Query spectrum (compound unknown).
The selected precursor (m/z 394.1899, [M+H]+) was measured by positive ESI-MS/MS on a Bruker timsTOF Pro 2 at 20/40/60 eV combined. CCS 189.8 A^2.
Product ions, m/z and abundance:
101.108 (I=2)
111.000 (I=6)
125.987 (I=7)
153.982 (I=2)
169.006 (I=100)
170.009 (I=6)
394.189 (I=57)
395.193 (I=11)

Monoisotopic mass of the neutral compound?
393.1819
Give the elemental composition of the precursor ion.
C20H29ClN3O3+
Loss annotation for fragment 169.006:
C12H23N3O
Based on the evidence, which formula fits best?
C20H28ClN3O3
Best-matching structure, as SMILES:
COc1cc(Cl)ccc1C(=O)N1CCC(CC(=O)N2CCN(C)CC2)CC1
